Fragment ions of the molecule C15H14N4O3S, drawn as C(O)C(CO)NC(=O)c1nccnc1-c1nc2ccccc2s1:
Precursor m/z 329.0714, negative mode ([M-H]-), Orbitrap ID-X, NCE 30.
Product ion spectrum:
41.9983 / 37.3 "CNO-"
86.0247 / 100.0 "C3H4NO2-"
116.0356 / 6.5 "C4H6NO3-"
134.0073 / 14.1 "C7H4NS-"
214.0451 / 5.6 "C11H8N3S-"
230.0401 / 3.8
269.0514 / 3.2 "C13H9N4OS-"
